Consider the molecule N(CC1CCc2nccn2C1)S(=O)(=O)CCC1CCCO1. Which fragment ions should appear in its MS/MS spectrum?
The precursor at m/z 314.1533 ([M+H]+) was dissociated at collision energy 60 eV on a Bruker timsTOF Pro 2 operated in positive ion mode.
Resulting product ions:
mz,intensity
152.119,10
135.093,6
133.076,4
123.089,9
121.076,100
119.061,5
109.076,3
107.061,14
106.053,4
96.068,23
95.061,35
94.052,2
82.053,20
81.045,13
CCS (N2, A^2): 168.1
